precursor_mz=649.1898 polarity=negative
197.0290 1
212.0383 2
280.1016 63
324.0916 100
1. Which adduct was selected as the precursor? [2M-H]-
2. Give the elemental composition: C15H19NO5S
3. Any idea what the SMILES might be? O=C(O)C1CCCN(S(=O)(=O)c2ccc3c(c2)CCCO3)C1
4. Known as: (3R)-1-(3,4-dihydro-2H-1-benzopyran-6-sulfonyl)piperidine-3-carboxylic acid
5. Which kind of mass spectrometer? Bruker timsTOF Pro 2
6. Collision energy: 20/40/60 eV combined
7. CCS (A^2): 235.2
